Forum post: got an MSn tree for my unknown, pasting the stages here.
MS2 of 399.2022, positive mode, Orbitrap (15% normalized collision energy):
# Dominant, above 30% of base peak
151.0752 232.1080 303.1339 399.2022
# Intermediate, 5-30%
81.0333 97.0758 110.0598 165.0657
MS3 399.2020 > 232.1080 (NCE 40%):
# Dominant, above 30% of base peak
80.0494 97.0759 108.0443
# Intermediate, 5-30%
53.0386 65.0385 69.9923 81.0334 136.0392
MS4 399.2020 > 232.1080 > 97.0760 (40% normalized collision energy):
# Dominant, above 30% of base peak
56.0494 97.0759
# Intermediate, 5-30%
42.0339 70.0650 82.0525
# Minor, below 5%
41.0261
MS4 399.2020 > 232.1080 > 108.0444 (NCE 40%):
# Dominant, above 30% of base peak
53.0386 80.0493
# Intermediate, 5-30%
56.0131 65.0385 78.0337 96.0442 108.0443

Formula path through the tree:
C21H27N4O4+ -(C9H13NO2)-> C12H14N3O2+ -(C7H5NO2)-> C5H9N2+
C21H27N4O4+ -(C9H13NO2)-> C12H14N3O2+ -(C6H8N2O)-> C6H6NO+
Ion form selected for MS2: [M+H]+
Formula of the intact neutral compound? C21H26N4O4
Can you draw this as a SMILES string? COc1ccc(CNC(=O)NCC(c2ccco2)n2nc(C)cc2C)cc1OC
